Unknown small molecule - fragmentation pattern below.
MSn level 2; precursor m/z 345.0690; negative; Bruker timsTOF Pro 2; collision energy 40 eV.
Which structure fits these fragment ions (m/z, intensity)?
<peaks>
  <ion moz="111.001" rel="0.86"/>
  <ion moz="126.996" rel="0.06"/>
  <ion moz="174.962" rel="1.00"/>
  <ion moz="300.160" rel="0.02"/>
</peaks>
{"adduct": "[M-H]-", "neutral_mass": "346.0754", "precursor_ion": "C14H18ClN2O4S-", "fragments": "174.962 C6H4ClO2S-; 111.001 C6H4Cl-", "formula": "C14H19ClN2O4S", "rdbe": "6", "groups": "amide, alcohol, sulfonamide, benzene ring, aryl chloride, prenyl", "smiles": "CC(C)=CCNC(=O)C(CO)NS(=O)(=O)c1ccc(Cl)cc1", "name": "2-(4-chlorobenzenesulfonamido)-3-hydroxy-N-(3-methylbut-2-en-1-yl)propanamide"}
